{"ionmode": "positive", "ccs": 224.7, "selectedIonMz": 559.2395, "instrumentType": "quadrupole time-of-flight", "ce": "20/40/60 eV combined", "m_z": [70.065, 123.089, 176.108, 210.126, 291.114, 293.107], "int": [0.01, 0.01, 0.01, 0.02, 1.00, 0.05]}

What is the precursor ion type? [2M+Na]+
Calc. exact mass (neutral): 268.1245
Proposed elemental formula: C13H20N2O2S
MS2 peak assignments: 291.114 C13H20N2NaO2S+
Suggested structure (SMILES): O=C(c1cccs1)N1CCCN(CCCO)CC1
